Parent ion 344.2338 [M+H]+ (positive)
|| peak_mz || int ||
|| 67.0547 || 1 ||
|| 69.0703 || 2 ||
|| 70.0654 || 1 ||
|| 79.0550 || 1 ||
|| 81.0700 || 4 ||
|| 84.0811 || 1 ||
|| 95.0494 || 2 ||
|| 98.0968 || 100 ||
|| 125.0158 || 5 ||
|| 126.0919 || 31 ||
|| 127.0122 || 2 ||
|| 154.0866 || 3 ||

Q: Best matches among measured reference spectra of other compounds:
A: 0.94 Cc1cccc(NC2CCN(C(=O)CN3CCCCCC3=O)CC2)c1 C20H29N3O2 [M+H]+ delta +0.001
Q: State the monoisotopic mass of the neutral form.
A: 343.2260
Q: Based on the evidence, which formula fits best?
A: C20H29N3O2
Q: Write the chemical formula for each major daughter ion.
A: 154.0866 C8H12NO2+, 126.0919 C7H12NO+, 98.0968 C6H12N+, 81.0700 C6H9+
Q: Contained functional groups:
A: amide, lactam, aniline nitrogen, benzene ring, piperidine
Q: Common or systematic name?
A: 1-(2-{4-[(2-methylphenyl)amino]piperidin-1-yl}-2-oxoethyl)azepan-2-one
Q: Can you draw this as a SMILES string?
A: C1CN(C(=O)CN2CCCCCC2=O)CCC1Nc1ccccc1C
Q: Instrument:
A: Bruker timsTOF Pro 2
Q: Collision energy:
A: 60 eV
Q: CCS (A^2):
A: 178.2
